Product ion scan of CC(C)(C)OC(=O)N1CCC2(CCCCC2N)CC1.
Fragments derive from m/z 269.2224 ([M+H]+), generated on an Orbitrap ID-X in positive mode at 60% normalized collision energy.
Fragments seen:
44.0493   84 C2H6N+; 56.0492   51 C3H6N+; 57.0696   100 C4H9+; 67.0539   55 C5H7+; 70.0648   48 C4H8N+; 79.0538   20 C6H7+; 81.0694   71 C6H9+; 84.0804   17 C5H10N+; 88.0389   47 C3H6NO2+; 93.0695   34 C7H9+; 107.0851   16 C8H11+; 109.1008   34 C8H13+; 123.1165   20 C9H15+; 152.1430   77 C10H18N+; 196.1329   68 C11H18NO2+
